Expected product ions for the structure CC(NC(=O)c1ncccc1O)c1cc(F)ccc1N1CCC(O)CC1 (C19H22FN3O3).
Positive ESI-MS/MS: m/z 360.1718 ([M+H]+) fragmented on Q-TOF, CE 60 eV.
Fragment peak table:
LARGE, above 30% of base peak: 135.0485 [C8H6FN+],148.0567 [C9H7FN+],149.0637 [C9H8FN+],150.0722 [C9H9FN+],162.0722 [C10H9FN+],163.0799 [C10H10FN+],178.1036 [C11H13FN+],204.1191 [C13H15FN+]
MEDIUM, 5-30%: 94.0295,109.0458 [C7H6F+],130.0665,136.0566 [C8H7FN+],138.0719 [C8H9FN+],161.0657 [C10H8FN+],174.0723 [C11H9FN+],175.0799 [C11H10FN+],176.0876 [C11H11FN+],188.0880 [C12H11FN+],189.0957 [C12H12FN+],202.1036 [C13H13FN+]
